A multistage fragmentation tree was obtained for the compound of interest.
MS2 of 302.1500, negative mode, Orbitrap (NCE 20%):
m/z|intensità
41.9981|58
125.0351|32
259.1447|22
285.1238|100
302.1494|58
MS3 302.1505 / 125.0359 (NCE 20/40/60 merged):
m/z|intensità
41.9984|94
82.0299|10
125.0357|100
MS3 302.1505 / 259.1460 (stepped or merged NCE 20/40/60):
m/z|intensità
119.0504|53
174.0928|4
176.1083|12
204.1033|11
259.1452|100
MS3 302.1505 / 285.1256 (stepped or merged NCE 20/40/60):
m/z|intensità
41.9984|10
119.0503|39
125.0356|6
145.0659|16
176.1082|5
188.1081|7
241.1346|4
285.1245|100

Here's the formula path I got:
C16H20N3O3-, minus C11H15NO gives C5H5N2O2-
C16H20N3O3-, minus CHNO gives C15H19N2O2-
C16H20N3O3-, minus H3N gives C16H17N2O3-
ADDUCT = [M-H]-
FORMULA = C16H21N3O3
SMILES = C(=O)(N1CCC(c2ccc(O)cc2)CC1)C1(NC(N)=O)CC1
